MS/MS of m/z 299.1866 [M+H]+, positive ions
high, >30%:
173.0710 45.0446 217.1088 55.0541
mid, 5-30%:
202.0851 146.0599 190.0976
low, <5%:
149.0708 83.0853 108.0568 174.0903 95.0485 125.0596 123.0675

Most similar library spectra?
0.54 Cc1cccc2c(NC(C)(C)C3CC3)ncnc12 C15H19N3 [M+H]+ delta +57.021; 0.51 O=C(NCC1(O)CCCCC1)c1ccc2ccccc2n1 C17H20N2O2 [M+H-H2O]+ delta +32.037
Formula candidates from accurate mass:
C17H22N4O (-0.1 ppm), C13H27FO6 (+0.5 ppm), C12H22F4N4 (+4.2 ppm); 8 CHNOPSFCl formulas within 5 ppm
Provide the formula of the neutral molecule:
C17H22N4O
Rings/DBs:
9
Structure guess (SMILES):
COc1ccc(Nc2cc(NC3CCCCC3)ncn2)cc1
Name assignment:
VUT-MK142
Instrument:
Orbitrap ID-X
Energy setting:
NCE 60
